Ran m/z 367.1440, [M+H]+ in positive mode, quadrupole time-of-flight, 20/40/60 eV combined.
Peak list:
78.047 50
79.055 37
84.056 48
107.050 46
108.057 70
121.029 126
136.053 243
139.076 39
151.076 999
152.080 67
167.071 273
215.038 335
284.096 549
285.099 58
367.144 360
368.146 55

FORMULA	C16H22N4O4S
SMILES	COc1cc(C)c(S(=O)(=O)N2CCCC2c2nncn2C)cc1OC
